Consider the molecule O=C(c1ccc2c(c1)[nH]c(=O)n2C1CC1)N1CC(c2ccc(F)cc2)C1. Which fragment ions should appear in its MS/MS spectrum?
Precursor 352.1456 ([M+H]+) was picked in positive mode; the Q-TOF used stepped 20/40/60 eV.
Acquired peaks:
83.029 6
109.045 78
118.066 3
130.059 11
131.068 5
133.041 7
145.076 4
161.035 10
173.071 22
200.082 6
201.067 82
352.146 100
